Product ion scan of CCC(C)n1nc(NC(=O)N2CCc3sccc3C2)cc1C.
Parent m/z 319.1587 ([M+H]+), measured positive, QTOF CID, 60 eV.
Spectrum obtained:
77.0394 (12), 79.0550 (15), 81.0457 (3, C4H5N2+), 83.0243 (2, C3H3N2O+), 96.0564 (16, C4H6N3+), 97.0113 (5, C5H5S+), 111.0269 (36, C6H7S+), 123.0268 (27, C7H7S+), 124.0512 (100, C5H6N3O+), 148.0223 (4, C8H6NS+)
Ion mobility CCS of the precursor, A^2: 182.0
